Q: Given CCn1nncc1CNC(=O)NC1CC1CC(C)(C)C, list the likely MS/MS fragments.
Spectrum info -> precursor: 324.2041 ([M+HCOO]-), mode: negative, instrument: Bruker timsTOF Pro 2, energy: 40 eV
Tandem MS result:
(151.063 82) C6H7N4O-;(125.086 403);(97.051 1000) C3H5N4-
CCS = 195.0
